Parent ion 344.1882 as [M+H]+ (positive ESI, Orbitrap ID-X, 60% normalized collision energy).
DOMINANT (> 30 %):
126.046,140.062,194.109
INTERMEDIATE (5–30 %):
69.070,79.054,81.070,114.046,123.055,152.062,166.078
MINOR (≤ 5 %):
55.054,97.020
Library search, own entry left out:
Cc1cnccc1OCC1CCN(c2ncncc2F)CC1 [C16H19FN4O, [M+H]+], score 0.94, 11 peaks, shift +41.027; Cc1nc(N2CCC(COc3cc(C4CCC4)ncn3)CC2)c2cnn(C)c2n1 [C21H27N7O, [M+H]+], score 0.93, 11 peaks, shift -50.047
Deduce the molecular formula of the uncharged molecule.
C18H22FN5O
Assign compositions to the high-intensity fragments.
194.109 C10H13FN3+, 166.078 C8H9FN3+, 140.062 C6H7FN3+, 126.046 C5H5FN3+, 69.070 C5H9+
Q: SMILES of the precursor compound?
Fc1cncnc1N1CCC(COc2cc(C3CCC3)ncn2)CC1
